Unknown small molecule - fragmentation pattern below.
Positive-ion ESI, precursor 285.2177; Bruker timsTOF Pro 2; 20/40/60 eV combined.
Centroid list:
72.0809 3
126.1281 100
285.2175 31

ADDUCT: [M+H]+
NEUTRAL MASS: 284.2100
PRECURSOR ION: C15H29N2O3+
FRAGMENTS: 126.1281 C8H16N+; 72.0809 C4H10N+
DIAGNOSTIC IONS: 72.0809 = valine immonium
FORMULA: C15H28N2O3
RDBE: 3
GROUPS: carboxylic acid, amide, tertiary amine
SMILES: CCC(C)C(NC(=O)C(C)N1CCCCCC1)C(=O)O
